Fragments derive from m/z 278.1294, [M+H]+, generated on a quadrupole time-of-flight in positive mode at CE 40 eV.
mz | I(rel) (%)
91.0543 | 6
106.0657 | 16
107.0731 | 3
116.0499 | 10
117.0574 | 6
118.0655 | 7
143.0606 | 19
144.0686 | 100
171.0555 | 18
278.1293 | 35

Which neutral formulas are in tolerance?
C17H15N3O (+2.2 ppm), C7H13F2N9O (+3.6 ppm), C12H15F4N3 (+6.9 ppm); 18 CHNOPSFCl formulas within 10 ppm
Molecular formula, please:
C17H15N3O
Write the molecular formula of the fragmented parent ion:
C17H16N3O+
Determine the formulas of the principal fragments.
171.0555 C10H7N2O+; 144.0686 C9H8N2+; 143.0606 C9H7N2+
What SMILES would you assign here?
Cc1ccc(NC(=O)c2ccc(-n3ccnc3)cc2)cc1
